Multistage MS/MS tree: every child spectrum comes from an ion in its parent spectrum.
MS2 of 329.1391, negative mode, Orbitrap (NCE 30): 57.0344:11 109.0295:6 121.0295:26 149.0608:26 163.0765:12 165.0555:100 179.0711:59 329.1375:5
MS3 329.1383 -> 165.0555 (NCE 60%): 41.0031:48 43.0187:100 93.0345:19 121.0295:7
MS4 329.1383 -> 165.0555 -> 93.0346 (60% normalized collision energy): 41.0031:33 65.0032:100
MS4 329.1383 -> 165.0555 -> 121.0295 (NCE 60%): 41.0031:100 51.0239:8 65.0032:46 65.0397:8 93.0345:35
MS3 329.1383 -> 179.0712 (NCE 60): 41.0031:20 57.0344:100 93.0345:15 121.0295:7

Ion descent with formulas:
C19H21O5- -(C10H12O2)-> C9H9O3- -(C3H4O2)-> C6H5O-
C19H21O5- -(C10H12O2)-> C9H9O3- -(C2H4O)-> C7H5O2-
C19H21O5- -(C9H10O2)-> C10H11O3-
{"adduct": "[M-H]-", "formula": "C19H22O5", "smiles": "O=C(CCc1ccc(O)cc1)CC(O)CCc1ccc(O)c(O)c1", "name": "(5S)-7-(3,4-dihydroxyphenyl)-5-hydroxy-1-(4-hydroxyphenyl)heptan-3-one", "reported_from": "Curcuma kwangsiensis, Alnus japonica"}
